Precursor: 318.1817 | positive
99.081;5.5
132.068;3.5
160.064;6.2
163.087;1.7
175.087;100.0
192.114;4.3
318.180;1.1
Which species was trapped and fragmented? [M+H]+
Formula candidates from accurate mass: C9H25ClFN7O2 (+0.6 ppm), C17H23N3O3 (+1.5 ppm), C14H27ClF3NO (+3.5 ppm), C13H27F3NO2P (+4.0 ppm); 23 CHNOPSFCl formulas within 10 ppm
Elemental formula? C17H23N3O3
Best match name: N-[(5-methoxy-1-methyl-1H-1,3-benzodiazol-2-yl)methyl]-2-methyloxane-3-carboxamide
Any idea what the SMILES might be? COc1ccc2c(c1)nc(CNC(=O)C1CCCOC1C)n2C
Which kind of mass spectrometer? Bruker timsTOF Pro 2
CE: 40 eV
CCS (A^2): 178.3
